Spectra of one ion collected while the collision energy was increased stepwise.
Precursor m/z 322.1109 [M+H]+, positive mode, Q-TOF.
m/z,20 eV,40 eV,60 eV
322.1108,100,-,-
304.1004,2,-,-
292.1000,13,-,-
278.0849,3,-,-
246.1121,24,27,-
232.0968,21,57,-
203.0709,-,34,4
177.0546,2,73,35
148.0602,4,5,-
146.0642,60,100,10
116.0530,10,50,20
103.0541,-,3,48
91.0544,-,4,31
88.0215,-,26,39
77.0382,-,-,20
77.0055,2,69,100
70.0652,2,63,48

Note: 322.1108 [C16H20NO4S+] is the top peak at low CE, replaced by 77.0055 [C2H5OS+] once the energy is high.
Fragments: 292.1000 C15H18NO3S+, 246.1121 C14H16NO3+, 232.0968 C13H14NO3+, 203.0709 C12H11O3+, 177.0546 C10H9O3+, 146.0642 C6H12NOS+, 116.0530 C5H10NS+, 103.0541 C8H7+
Formula: C16H19NO4S
Smiles: Cc1cc(=O)oc2cc(OCCN3CCS(=O)CC3)ccc12
